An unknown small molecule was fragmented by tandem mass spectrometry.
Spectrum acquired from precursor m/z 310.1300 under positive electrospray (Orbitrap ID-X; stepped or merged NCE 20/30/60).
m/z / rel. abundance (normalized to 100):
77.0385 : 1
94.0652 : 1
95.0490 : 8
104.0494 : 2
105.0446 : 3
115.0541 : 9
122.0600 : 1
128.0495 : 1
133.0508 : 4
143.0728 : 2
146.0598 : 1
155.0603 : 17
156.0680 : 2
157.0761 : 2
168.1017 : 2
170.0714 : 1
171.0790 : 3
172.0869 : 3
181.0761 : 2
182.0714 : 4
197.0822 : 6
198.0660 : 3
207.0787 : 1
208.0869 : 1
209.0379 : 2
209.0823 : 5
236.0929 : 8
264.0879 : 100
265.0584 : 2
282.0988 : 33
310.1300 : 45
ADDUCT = [M+H]+
FORMULA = C16H15N5O2
NAME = ethyl 5-amino-1-(6-phenyl-3-pyridazinyl)-1H-pyrazole-4-carboxylate
SMILES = n1cc(C(=O)OCC)c(N)n1-c1ccc(-c2ccccc2)nn1
